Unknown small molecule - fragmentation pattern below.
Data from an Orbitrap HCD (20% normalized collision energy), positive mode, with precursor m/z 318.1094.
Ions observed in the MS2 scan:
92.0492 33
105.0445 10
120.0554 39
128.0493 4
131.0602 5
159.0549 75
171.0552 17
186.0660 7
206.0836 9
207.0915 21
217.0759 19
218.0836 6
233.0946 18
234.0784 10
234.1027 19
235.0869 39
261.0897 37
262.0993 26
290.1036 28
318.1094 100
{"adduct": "[M+H]+", "formula": "C16H11N7O", "smiles": "O=c1c2cnn(-c3ccccc3)c2nnn1N=Cc1cccnc1"}
